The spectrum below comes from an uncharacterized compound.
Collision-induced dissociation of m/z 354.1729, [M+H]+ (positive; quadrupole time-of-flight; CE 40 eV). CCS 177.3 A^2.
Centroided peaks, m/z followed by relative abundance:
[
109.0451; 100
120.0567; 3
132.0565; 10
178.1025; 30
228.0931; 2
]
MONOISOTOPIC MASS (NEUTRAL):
353.1652
Top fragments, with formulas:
178.1025 C11H13FN+; 109.0451 C7H6F+
Diagnostic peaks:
109.0451 = fluorobenzyl
Which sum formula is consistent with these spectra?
C19H20FN5O
Unsaturation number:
12
Structural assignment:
n12ccccc1nnc2CNC(=O)C1CCCN1Cc1ccc(F)cc1
Putative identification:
1-[(4-fluorophenyl)methyl]-N-({[1,2,4]triazolo[4,3-a]pyridin-3-yl}methyl)pyrrolidine-2-carboxamide
